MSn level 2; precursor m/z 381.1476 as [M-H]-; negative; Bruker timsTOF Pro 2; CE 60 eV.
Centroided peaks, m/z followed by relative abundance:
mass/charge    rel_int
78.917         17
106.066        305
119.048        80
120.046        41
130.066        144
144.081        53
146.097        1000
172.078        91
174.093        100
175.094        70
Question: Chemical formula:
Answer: C21H22N2O5
Question: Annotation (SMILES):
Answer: COc1ccc(CNC(=O)C2CCN(c3ccc(C)cc3)C2=O)cc1C(=O)O
Question: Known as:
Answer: 2-methoxy-5-({[1-(4-methylphenyl)-2-oxopyrrolidin-3-yl]formamido}methyl)benzoic acid
